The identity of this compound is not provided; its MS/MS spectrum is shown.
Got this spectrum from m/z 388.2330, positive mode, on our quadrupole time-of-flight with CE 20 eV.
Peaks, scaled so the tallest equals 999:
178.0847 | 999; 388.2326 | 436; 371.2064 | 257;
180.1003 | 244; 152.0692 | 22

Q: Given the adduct [M+H]+, what is the neutral mass? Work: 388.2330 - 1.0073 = 387.2257 Da.
Taking C18H28F3N5O from the 46 candidates at 10 ppm (+2.9 ppm error, RDBE 6).
Annotated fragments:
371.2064 C18H26F3N4O+, loss of ammonia (H3N)
180.1003 C8H13F3N+, loss of C10H16N4O
178.0847 C8H11F3N+, loss of C10H18N4O
Structural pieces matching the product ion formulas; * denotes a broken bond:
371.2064 *C(=O)CCC(NC1CCN(CCC(F)(F)F)CC1)C(*)c1cnn(CC)c1
180.1003 *C1CCN(CCC(F)(F)F)CC1
178.0847 *C1CCN(CCC(F)(F)F)CC1
Final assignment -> (5R,6S)-6-(1-ethyl-1H-pyrazol-4-yl)-5-{[1-(3,3,3-trifluoropropyl)piperidin-4-yl]amino}piperidin-2-one, C18H28F3N5O, CCn1cc(C2NC(=O)CCC2NC2CCN(CCC(F)(F)F)CC2)cn1
